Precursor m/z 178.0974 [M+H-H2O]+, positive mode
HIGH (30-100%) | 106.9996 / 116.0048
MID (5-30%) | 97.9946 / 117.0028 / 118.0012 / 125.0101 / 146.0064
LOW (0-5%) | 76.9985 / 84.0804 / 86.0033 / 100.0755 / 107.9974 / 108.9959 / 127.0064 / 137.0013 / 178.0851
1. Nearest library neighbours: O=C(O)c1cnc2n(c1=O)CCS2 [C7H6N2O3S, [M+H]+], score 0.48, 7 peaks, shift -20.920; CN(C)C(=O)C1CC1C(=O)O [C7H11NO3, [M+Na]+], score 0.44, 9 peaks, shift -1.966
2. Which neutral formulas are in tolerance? C9H13N3O2 (-0.5 ppm)
3. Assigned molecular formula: C9H13N3O2
4. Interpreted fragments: 84.0804 C5H10N+
5. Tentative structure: CN1CCCC1c1cc(C(=O)O)n[nH]1
6. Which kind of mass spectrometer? Orbitrap ID-X
7. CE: 20% (normalized)
